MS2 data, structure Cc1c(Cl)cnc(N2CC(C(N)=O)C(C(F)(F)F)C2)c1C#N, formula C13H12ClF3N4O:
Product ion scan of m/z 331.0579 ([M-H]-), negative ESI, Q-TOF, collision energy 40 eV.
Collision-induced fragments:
+++ [over 30%]:
166.016 166.020 130.040 112.020 228.030
++ [5 to 30%]:
142.041 255.020 175.052
+ [up to 5%]:
254.079 327.021
